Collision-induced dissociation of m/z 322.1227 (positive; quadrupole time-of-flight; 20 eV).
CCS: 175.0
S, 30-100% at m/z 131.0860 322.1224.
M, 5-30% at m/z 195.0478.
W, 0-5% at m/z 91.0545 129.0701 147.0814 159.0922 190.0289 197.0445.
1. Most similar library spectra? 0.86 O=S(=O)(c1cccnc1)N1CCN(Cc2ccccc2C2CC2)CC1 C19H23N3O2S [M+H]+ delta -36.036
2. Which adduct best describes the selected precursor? [M+H]+
3. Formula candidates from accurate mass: C13H13F2N7O (+1.4 ppm), C15H19N3O3S (+2.2 ppm), C11H23F3NO2PS (+4.7 ppm), C9H20N7O2PS (+5.4 ppm), C15H16FN3O4 (+9.2 ppm); 53 CHNOPSFCl formulas within 10 ppm
4. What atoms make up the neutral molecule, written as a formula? C15H19N3O3S
5. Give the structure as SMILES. CCCc1nnc(NS(=O)(=O)c2cccc3c2CCCC3)o1
6. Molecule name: N-(5-propyl-1,3,4-oxadiazol-2-yl)-5,6,7,8-tetrahydronaphthalene-1-sulfonamide
